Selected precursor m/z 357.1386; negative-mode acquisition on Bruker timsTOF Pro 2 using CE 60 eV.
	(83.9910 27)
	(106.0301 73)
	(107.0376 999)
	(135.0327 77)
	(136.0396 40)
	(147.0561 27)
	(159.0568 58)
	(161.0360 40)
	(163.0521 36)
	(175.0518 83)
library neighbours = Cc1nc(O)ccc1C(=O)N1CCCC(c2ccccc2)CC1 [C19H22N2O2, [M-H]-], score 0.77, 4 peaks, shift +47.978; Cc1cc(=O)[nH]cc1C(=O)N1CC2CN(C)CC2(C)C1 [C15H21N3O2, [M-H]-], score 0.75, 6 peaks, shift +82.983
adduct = [M-H]-
candidate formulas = C18H22N4O2S (-1.3 ppm), C14H18N10S (+6.2 ppm), C13H28ClFN4S2 (+8.6 ppm); 78 CHNOPSFCl formulas within 10 ppm
formula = C18H22N4O2S
fragments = 175.0518 C9H7N2O2-, 159.0568 C9H7N2O-, 106.0301 C6H4NO-
smiles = Cc1cc(=O)[nH]cc1C(=O)N(Cc1nccs1)C1CC12CCNCC2
